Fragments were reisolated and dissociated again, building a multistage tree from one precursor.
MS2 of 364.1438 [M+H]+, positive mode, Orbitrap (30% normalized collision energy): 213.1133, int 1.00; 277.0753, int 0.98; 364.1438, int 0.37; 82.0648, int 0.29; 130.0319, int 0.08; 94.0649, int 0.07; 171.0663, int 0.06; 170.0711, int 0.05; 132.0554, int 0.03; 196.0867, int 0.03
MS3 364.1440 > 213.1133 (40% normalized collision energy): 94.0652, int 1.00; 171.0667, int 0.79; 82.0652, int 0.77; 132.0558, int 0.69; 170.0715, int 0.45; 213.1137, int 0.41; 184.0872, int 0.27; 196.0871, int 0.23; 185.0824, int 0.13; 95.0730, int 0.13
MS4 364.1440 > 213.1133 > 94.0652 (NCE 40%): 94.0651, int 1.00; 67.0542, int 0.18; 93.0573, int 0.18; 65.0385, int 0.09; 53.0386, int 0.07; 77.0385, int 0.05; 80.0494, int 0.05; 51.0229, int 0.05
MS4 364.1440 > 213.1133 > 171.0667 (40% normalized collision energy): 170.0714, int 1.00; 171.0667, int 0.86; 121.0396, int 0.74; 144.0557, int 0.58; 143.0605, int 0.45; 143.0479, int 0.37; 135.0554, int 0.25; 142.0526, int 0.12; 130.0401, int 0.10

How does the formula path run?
C16H22N5O3S+ -(C4H9NO3S)-> C12H13N4+ -(C6H5N3)-> C6H8N+
C16H22N5O3S+ -(C4H9NO3S)-> C12H13N4+ -(C3H6)-> C9H7N4+
Q: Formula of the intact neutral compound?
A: C16H21N5O3S
Q: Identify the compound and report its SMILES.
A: N#Cc1ccc(N2CC3CCN(S(=O)(=O)N4CCOCC4)C3C2)nc1
